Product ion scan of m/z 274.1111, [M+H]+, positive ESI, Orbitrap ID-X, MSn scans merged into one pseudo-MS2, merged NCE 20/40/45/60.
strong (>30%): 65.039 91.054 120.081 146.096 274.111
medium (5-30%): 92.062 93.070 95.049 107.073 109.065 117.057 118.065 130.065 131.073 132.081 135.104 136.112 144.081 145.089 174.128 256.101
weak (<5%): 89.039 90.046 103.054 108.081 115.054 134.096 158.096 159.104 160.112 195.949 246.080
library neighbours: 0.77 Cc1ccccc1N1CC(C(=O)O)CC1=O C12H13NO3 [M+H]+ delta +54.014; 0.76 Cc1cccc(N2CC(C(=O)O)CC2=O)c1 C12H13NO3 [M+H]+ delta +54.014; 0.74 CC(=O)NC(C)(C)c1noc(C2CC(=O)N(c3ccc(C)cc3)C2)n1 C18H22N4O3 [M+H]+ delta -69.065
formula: C12H19NO4S
fragments: 174.128 C12H16N+, 146.096 C10H12N+, 135.104 C9H13N+, 120.081 C8H10N+, 91.054 C7H7+
class: Benzene and substituted derivatives / Toluenes
groups: alcohol, aniline nitrogen, sulfonic acid, benzene ring
smiles: CCN(CC(O)CS(=O)(=O)O)c1cccc(C)c1
